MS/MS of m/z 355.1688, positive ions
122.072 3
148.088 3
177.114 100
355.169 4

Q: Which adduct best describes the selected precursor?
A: [M+H]+
Q: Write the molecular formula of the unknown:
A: C18H19FN6O
Q: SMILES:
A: Cc1cc(-c2noc(CN3CCN(c4cnccn4)CC3)n2)ccc1F
Q: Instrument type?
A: Bruker timsTOF Pro 2
Q: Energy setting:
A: 20 eV
Q: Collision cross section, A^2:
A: 188.0
